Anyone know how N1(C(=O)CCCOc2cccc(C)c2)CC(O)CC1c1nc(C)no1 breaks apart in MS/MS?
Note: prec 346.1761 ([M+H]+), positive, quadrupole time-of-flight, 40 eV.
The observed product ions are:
83.025:16 86.061:35 109.065:10 121.066:25 125.072:33 131.086:9 136.077:19 154.087:100 159.081:14 177.091:8 238.119:75
